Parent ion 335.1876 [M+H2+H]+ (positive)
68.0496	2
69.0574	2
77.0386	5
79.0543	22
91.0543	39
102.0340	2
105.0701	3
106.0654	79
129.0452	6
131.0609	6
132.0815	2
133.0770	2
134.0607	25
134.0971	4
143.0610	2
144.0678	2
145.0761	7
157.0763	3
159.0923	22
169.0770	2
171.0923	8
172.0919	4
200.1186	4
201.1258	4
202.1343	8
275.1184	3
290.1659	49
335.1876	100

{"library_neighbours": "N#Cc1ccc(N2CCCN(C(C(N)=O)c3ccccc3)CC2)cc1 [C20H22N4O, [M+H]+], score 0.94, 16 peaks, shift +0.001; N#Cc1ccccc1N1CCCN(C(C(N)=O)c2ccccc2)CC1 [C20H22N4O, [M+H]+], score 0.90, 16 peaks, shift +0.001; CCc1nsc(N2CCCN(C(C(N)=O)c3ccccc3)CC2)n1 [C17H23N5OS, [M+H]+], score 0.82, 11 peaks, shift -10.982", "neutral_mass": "332.1649", "candidate_formulas": "C17H21FN4O2 (-0.5 ppm), C9H23ClF2N8O (-1.4 ppm), C18H30Cl2O (-8.1 ppm); 40 CHNOPSFCl formulas within 10 ppm", "formula": "C17H21FN4O2", "fragments": "290.1659 C16H21FN3O+; 106.0654 C7H8N+; 79.0543 C6H7+", "diagnostic_ions": "77.0386 = phenyl", "groups": "amide, alcohol, tertiary amine, benzene ring, piperidine, pyrazole, aryl fluoride", "smiles": "NC(=O)CC1(O)CCCN(Cc2c[nH]nc2-c2ccccc2F)C1", "instrument": "Bruker timsTOF Pro 2", "collision_energy": "stepped 20/40/60 eV", "ccs": "182.7"}
